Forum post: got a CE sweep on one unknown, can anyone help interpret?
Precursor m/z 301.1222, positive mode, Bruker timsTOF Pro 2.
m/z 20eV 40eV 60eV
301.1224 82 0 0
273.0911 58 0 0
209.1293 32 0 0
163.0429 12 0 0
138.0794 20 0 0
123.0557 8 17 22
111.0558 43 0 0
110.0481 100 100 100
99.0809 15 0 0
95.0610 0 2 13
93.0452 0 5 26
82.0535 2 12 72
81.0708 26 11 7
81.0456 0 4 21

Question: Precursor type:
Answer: [M+H]+
Question: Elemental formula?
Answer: C13H20N2O4S
Question: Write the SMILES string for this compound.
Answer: CCOc1ncccc1NS(=O)(=O)CC1CCCCO1
